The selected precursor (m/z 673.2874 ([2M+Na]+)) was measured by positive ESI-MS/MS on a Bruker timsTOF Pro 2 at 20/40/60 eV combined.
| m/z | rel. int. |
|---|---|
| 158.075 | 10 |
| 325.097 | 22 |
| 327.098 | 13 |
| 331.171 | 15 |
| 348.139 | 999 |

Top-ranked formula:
C17H21F2NO3
Translate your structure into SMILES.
C(=O)(N1CCOC(C)C1)C1(c2ccc(F)cc2F)CCOCC1
